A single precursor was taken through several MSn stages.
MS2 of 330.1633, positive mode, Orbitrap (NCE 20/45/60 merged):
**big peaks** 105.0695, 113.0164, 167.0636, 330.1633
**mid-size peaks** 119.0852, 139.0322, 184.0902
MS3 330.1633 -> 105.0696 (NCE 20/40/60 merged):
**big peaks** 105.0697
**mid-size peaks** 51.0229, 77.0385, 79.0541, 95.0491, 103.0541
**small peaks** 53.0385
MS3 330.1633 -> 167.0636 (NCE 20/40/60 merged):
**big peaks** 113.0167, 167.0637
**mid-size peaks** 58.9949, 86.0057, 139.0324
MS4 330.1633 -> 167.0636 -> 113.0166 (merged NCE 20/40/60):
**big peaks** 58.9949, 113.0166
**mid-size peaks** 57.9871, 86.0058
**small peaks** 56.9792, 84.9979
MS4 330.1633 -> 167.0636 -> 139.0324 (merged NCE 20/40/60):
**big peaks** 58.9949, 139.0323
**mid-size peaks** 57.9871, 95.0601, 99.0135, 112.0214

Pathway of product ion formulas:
C18H24N3OS+ -(C10H15N3OS)-> C8H9+
C18H24N3OS+ -(C10H13NO)-> C8H11N2S+ -(C4H6)-> C4H5N2S+
C18H24N3OS+ -(C10H13NO)-> C8H11N2S+ -(C2H4)-> C6H7N2S+
Which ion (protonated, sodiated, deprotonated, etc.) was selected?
[M+H]+
Which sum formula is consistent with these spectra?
C18H23N3OS
Which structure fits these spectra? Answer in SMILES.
C1CC(NC(=O)CCc2ccccc2C)CCN1c1nccs1
